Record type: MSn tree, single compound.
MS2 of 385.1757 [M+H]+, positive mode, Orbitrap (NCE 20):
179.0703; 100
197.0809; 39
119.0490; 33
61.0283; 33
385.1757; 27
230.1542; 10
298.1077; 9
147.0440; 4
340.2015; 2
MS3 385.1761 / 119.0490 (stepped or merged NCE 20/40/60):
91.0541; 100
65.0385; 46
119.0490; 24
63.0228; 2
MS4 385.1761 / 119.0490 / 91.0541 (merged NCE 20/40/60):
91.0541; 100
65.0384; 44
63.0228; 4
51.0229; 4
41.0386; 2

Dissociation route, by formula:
C21H25N2O5+, minus C13H18N2O4 gives C8H7O+, minus CO gives C7H7+
1. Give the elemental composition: C21H24N2O5
2. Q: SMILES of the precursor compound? COCCOc1ccccc1C(=O)Nc1ccc(C(=O)N2CCOCC2)cc1
